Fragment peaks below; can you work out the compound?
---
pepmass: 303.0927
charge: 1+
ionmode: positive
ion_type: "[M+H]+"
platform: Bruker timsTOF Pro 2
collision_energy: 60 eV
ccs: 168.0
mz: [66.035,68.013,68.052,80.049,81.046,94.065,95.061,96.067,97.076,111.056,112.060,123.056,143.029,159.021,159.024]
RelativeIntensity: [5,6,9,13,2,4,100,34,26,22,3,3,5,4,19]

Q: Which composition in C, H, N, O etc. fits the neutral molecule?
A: C11H15FN4O3S
Q: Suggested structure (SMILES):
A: Cc1c(S(=O)(=O)Nc2cc(C(C)(C)F)on2)cnn1C
